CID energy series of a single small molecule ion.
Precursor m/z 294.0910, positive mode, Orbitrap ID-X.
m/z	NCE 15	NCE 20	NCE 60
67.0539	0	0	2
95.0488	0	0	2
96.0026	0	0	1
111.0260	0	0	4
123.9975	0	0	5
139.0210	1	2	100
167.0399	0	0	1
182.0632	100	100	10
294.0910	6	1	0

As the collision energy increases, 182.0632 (C9H12NOS+) gives way to 139.0210 (C7H7OS+) as the dominant ion.
1. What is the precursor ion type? [M+H]+
2. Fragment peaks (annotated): 182.0632 C9H12NOS+; 139.0210 C7H7OS+
3. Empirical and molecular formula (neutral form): C13H15N3O3S
4. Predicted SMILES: CCc1ccc(C(=O)NCCn2cnc(C(=O)O)c2)s1
5. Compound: 1-{2-[(5-ethylthiophen-2-yl)formamido]ethyl}-1H-imidazole-4-carboxylic acid
